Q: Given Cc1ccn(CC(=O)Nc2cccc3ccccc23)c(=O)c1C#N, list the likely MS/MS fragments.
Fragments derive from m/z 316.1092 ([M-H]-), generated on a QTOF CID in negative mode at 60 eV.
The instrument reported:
Abundant (> 30 %):
133.041
Less abundant (5–30 %):
105.045; 118.030; 92.050; 132.033
Low abundance (≤ 5 %):
142.066; 104.038; 104.049
CCS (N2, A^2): 179.4
